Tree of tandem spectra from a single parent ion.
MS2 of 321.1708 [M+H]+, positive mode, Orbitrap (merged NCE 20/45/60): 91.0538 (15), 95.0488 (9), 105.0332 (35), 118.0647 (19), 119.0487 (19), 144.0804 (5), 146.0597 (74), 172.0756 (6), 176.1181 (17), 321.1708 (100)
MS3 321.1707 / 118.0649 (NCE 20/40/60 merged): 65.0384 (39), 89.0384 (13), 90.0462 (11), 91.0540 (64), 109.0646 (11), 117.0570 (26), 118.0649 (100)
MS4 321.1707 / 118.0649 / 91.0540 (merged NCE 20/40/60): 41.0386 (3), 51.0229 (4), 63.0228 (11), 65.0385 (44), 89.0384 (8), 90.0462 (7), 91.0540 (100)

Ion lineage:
C19H21N4O+, minus C11H13N3O gives C8H8N+, minus CHN gives C7H7+
- Top-ranked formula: C19H20N4O
- Write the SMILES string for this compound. CC(C)(C)c1cn2nc(C(=O)N3Cc4ccccc4C3)ccc2n1
- Compound: 2-{2-tert-butylimidazo[1,2-b]pyridazine-6-carbonyl}-2,3-dihydro-1H-isoindole
